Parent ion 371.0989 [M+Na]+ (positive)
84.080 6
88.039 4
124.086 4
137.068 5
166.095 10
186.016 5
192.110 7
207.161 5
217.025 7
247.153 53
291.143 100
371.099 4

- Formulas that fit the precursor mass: C11H22ClFN2O7 (-0.8 ppm), C12H20N4O6S (-1.9 ppm), C12H23ClF2N2O3S (+3.1 ppm), C8H22ClFN8S2 (+4.4 ppm); 53 CHNOPSFCl formulas within 5 ppm
- Which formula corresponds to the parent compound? C12H20N4O6S
- Note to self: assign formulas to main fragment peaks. 291.143 C12H20N4NaO3+; 247.153 C11H20N4NaO+; 217.025 C5H10N2NaO4S+; 207.161 C11H19N4+; 192.110 C8H15N3NaO+; 137.068 C5H10N2NaO+; 84.080 C5H10N+
- Detected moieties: amide, secondary amine, urea, piperidine
- SMILES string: O=C(NC1CCNCC1)C1CCC2CN1C(=O)N2OS(=O)(=O)O
- Putative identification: Relebactam
- Which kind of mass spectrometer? Orbitrap ID-X
- Collision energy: NCE 20%
